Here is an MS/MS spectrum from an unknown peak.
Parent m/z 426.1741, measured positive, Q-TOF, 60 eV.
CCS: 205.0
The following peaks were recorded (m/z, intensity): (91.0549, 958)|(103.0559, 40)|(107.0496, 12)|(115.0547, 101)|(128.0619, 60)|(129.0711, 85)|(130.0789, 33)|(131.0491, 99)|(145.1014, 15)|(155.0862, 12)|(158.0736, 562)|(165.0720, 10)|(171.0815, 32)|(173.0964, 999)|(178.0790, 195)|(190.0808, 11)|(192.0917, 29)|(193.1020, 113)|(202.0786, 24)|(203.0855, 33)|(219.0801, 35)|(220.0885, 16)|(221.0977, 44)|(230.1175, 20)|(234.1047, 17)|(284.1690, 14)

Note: [M+H]+ assumed; M = 426.1741 - 1.0073 = 425.1668 Da.
149 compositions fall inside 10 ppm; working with C24H27NO4S (+1.8 ppm; RDBE 12).
Taking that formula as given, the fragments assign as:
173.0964 C12H13O+, loss of C12H15NO3S
158.0736 C11H10O+, loss of C13H18NO3S
131.0491 C9H7O+, loss of C15H21NO3S
115.0547 C9H7+, loss of C15H21NO4S
91.0549 C7H7+, loss of C17H21NO4S; benzyl/tropylium
Output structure CC(C)c1ccc2occ(CC(=O)N(Cc3ccccc3)C3CCS(=O)(=O)C3)c2c1, formula C24H27NO4S.
